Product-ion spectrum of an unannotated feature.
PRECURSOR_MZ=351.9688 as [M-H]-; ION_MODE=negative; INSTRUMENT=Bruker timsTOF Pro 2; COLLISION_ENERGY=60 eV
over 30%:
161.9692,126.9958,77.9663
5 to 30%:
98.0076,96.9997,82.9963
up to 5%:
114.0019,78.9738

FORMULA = C12H10ClF2NO3S2
GROUPS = sulfonamide, benzene ring, thiophene, aryl chloride
SMILES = O=S(=O)(NCc1cc(Cl)ccc1OC(F)F)c1ccsc1
